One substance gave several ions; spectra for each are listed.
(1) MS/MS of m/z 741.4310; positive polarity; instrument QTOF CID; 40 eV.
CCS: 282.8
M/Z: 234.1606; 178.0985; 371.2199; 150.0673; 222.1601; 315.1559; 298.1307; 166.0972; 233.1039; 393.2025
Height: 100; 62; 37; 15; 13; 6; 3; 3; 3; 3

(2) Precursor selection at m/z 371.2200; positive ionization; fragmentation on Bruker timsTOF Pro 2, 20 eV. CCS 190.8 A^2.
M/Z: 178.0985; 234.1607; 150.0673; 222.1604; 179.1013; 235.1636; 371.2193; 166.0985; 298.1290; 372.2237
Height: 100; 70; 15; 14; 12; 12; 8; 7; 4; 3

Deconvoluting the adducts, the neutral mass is 370.2119 from 741.4310 as [2M+H]+; 370.2127 from 371.2200 as [M+H]+.
Question: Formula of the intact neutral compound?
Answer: C19H26N6O2
Question: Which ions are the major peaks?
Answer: from the [M+H]+ precursor, 234.1607 C13H20N3O+; 222.1604 C12H20N3O+; 178.0985 C9H12N3O+; 166.0985 C8H12N3O+; 150.0673 C7H8N3O+
Question: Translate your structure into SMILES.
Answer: Cc1cnc(C(=O)NCC2CC(=O)N(C(C)(C)C)C2c2cnn(C)c2)cn1
